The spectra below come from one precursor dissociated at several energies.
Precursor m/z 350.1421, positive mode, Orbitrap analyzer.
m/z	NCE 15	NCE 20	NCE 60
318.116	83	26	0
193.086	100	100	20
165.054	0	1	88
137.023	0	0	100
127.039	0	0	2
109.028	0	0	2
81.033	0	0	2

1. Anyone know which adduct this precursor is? [M+H]+
2. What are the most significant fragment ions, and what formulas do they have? 318.116 C17H20NO3S+; 193.086 C11H13O3+; 165.054 C9H9O3+
3. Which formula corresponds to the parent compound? C18H23NO4S
4. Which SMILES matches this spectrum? CCOc1ccc(C(=O)NCC(OC)c2ccsc2)cc1OCC
